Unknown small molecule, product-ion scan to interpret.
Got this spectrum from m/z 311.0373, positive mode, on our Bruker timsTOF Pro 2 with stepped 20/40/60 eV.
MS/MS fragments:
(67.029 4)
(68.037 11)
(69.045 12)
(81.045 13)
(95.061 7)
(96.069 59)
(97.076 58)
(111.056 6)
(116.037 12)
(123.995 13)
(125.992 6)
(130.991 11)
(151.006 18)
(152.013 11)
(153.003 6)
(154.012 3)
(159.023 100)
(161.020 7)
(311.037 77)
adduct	[M+H]+
neutral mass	310.0291
precursor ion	C12H12ClN4O2S+
fragments	159.023 C5H7N2O2S+; 151.006 C7H4ClN2+; 123.995 C6H3ClN+; 116.037 C7H4N2+; 97.076 C5H9N2+; 96.069 C5H8N2+; 81.045 C4H5N2+; 69.045 C3H5N2+
formula	C12H11ClN4O2S
rdbe	9
groups	aniline nitrogen; nitrile; sulfonamide; benzene ring; pyrazole; aryl chloride
smiles	CCn1cc(S(=O)(=O)Nc2cc(Cl)ccc2C#N)cn1
